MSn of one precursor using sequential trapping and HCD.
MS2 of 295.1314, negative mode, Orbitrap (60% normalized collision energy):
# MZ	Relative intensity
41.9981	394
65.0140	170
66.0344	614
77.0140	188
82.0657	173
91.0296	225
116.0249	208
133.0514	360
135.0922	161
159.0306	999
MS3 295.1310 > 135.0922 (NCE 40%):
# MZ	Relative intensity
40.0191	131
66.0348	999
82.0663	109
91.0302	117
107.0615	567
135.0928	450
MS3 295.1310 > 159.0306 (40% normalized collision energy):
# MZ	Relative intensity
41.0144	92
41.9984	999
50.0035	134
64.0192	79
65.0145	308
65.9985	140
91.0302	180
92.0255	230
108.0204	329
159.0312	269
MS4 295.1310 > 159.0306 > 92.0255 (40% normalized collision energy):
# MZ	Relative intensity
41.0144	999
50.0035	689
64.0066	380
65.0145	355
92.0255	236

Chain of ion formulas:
C15H15N6O- -(C7H4N4O)-> C8H11N2-
C15H15N6O- -(C8H12N2)-> C7H3N4O- -(C3HNO)-> C4H2N3-
1. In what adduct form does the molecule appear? [M-H]-
2. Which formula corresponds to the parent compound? C15H16N6O
3. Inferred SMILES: C(=O)(Nc1ccc2ncnn2c1)c1c2c(nn1C)CCCC2
